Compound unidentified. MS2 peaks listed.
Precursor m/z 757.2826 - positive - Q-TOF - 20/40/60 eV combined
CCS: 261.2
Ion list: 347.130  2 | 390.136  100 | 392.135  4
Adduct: [2M+Na]+
Neutral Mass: 367.1463
Formula: C18H23ClFN3O2
Smiles: NC(=O)N1CCCC1C(=O)NCC1(c2cccc(Cl)c2F)CCCC1
